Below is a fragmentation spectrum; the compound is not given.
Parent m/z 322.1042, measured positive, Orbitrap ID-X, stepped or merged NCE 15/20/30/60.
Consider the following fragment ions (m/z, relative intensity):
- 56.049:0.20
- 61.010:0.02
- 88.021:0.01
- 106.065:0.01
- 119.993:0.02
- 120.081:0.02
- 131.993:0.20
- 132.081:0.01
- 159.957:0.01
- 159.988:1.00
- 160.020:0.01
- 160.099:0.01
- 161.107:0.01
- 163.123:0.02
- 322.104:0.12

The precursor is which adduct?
[M+H]+
Neutral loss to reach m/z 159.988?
C10H14N2
Assigned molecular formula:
C15H19N3OS2
Ring/double-bond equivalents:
8
Key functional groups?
amide, aniline nitrogen, thioether, benzene ring, piperazine
Proposed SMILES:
O=C(CSC1=NCCS1)N1CCN(c2ccccc2)CC1
What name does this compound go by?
2-(4,5-dihydro-1,3-thiazol-2-ylsulfanyl)-1-(4-phenylpiperazin-1-yl)ethanone
